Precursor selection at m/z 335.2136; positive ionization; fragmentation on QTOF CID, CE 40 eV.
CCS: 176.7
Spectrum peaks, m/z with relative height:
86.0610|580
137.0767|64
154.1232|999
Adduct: [M+H]+
Neutral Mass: 334.2057
Precursor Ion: C19H28FN2O2+
Fragments: 154.1232 C9H16NO+; 137.0767 C9H10F+; 86.0610 C4H8NO+
Formula: C19H27FN2O2
Rdbe: 7
Groups: amide, tertiary amine, benzene ring, morpholine, aryl fluoride
Smiles: Cc1cc(F)ccc1CCNC(=O)C1COCCN1C1CCCC1
